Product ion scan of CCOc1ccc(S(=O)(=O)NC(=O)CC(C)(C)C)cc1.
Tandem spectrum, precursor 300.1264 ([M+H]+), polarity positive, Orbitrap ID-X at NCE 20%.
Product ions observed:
<mass_to_charge>57.0696 71.0852 99.0801 137.0593 184.0424 185.0264 202.0530 300.1266</mass_to_charge>
<h>5 3 7 4 5 100 12 7</h>
<ion>"C4H9+" "C5H11+" "C6H11O+" "" "C8H10NO2S+" "C8H9O3S+" "C8H12NO3S+" "C14H22NO4S+"</ion>
